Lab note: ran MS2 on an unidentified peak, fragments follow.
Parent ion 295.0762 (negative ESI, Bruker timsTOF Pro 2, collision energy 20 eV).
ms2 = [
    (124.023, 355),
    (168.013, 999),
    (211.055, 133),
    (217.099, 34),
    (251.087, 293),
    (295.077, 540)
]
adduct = [M-H]-
formula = C13H16N2O4S
groups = carboxylic acid; amide; morpholine; thiazole
smiles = O=C(O)CC1CN(C(=O)c2csc(C3CC3)n2)CCO1
